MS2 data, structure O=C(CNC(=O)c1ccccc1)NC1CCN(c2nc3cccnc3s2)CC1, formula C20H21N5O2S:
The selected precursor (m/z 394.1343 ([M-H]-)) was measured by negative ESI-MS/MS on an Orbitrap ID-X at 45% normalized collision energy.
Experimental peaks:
M/Z,int,Ion
41.9980,14,CNO-
116.0496,18,
121.0285,9,
134.0599,16,
150.0119,75,
160.0392,100,
176.0710,10,C10H10NO2-
231.1122,56,
233.0842,17,
